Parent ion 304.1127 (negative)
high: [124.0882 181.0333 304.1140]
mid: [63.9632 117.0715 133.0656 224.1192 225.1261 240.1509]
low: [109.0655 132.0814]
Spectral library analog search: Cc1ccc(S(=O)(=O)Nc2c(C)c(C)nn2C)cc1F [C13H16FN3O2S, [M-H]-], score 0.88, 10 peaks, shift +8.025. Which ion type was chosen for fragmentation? [M-H]-. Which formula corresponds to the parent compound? C15H19N3O2S. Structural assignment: Cc1nn(C)c(NS(=O)(=O)c2ccc3c(c2)CCC3)c1C. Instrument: Bruker timsTOF Pro 2. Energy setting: 40 eV. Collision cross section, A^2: 172.2.
